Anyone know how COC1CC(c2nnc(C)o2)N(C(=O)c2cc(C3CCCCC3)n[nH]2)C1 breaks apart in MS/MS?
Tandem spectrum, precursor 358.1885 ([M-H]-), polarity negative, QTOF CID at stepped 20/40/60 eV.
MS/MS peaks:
```text
358.1862/0.21 "C18H24N5O3-"
312.1724/0.06
284.1490/0.05 "C15H18N5O-"
284.1279/0.07
267.1247/1.00
240.1168/0.14
132.0554/0.18 "C7H6N3-"
117.0447/0.05 "C7H5N2-"
115.0281/0.06
92.0324/0.25
91.0269/0.31
65.0136/0.12 "C3HN2-"
```
CCS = 205.7
